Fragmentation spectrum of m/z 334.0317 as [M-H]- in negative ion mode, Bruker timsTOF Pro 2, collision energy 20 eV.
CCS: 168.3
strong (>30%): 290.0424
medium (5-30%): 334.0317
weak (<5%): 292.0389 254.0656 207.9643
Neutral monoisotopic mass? 335.0394. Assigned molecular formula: C13H15ClFNO4S. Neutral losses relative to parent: CO2 (carbon dioxide) to 290.0424. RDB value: 6. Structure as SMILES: CCC1C(C(=O)O)CCN1S(=O)(=O)c1ccc(F)cc1Cl.
